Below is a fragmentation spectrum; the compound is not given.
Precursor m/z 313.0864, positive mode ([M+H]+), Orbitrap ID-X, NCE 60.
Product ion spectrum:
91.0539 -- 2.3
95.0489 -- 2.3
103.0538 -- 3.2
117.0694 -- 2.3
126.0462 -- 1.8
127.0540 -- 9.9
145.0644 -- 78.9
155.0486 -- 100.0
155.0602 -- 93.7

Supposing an [M+H]+ ion, M works out to 313.0864 - 1.0073 = 312.0791 Da.
formula_candidates=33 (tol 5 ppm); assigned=C14H12N6OS; error=-0.7 ppm; rdbe=12
What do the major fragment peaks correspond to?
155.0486 C11H7O+, loss of C3H6N6S
127.0540 C10H7+, loss of C4H6N6OS
Give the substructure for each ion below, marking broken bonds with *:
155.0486 *C(=O)c1cccc2ccccc12
127.0540 *c1cccc2ccccc12
Verdict: Cn1nnc(NC(=S)NC(=O)c2cccc3ccccc23)n1 (formula C14H12N6OS).
